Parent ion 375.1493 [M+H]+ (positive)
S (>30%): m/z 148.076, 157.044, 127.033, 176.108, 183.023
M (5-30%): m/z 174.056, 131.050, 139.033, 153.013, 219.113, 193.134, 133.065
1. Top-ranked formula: C18H22N4O3S
2. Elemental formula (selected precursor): C18H23N4O3S+
3. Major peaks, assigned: 176.108 C11H14NO+; 174.056 C10H8NO2+; 157.044 C6H9N2OS+; 148.076 C9H10NO+; 127.033 C5H7N2S+
4. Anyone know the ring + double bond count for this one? 10
5. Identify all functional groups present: amide, urea, benzene ring, thiazole
6. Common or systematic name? N,N-dimethyl-3-{2-[({4H,6H,7H-pyrano[4,3-d][1,3]thiazol-2-yl}carbamoyl)amino]ethyl}benzamide
7. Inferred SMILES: CN(C)C(=O)c1cccc(CCNC(=O)Nc2nc3c(s2)COCC3)c1
8. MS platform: Bruker timsTOF Pro 2
9. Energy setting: 40 eV
10. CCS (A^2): 184.4
